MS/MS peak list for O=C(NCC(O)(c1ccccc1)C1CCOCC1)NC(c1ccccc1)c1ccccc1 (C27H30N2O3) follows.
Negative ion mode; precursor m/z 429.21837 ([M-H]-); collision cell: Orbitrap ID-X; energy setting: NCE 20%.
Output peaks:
<429.21713, 41> C27H29N2O3-;<246.11241, 75> C14H16NO3-;<220.13318, 100> C13H18NO2-;<208.07564, 67> C14H10NO-;<142.08649, 63> C7H12NO2-;<140.07083, 17> C7H10NO2-;<41.99799, 35> CNO-
